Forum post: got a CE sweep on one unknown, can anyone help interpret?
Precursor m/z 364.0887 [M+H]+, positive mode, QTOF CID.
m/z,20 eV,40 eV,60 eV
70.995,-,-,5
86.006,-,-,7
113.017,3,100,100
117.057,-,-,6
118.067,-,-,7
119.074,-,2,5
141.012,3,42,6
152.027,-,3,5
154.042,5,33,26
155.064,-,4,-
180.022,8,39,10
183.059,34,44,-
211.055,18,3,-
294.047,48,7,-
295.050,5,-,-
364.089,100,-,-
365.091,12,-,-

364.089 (C17H19ClN3O2S+) dominates at low energy and 113.017 (C4H5N2S+) at high energy.
{"fragments": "294.047 C13H13ClN3OS+; 183.059 C8H11N2OS+; 180.022 C9H7ClNO+; 154.042 C8H9ClN+; 141.012 C5H5N2OS+; 113.017 C4H5N2S+", "formula": "C17H18ClN3O2S", "smiles": "CC(C)C(=O)Nc1nc(CC(=O)N2CCc3c(Cl)cccc32)cs1"}
